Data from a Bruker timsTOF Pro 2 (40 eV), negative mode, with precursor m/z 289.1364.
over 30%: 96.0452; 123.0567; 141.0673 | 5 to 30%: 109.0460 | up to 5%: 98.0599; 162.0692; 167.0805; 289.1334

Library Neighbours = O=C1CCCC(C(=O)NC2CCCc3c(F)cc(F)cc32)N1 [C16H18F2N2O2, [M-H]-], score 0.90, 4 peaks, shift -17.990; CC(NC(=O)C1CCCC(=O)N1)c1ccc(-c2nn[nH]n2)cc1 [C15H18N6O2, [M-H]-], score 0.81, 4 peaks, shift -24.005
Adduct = [M-H]-
Candidate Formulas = C7H21F2N6O2P (+1.8 ppm), C16H19FN2O2 (+2.1 ppm), C15H24ClFO2 (-4.2 ppm), C19H18N2O (+6.1 ppm); 19 CHNOPSFCl formulas within 10 ppm
Formula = C16H19FN2O2
Rdbe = 8
Smiles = C(=O)(NC1CCCc2cc(F)ccc21)C1CCCC(=O)N1
